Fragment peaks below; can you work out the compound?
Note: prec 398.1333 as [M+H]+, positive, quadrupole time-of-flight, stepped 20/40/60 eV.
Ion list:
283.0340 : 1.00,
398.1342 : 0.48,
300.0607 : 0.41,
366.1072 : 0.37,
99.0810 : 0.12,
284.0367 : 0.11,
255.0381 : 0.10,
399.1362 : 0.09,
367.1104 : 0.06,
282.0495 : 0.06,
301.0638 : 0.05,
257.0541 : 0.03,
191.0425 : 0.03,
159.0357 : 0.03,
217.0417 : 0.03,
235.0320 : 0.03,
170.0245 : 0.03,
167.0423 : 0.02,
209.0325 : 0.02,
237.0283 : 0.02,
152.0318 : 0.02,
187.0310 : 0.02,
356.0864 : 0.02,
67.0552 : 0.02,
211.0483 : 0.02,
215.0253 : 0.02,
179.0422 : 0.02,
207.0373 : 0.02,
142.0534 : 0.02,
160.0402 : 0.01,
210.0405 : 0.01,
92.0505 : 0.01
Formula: C18H18F3N3O4
Smiles: c1cc(-n2ncc(C(=O)O)c2C(F)(F)F)ccc1C(=O)NC(COC)C1CC1
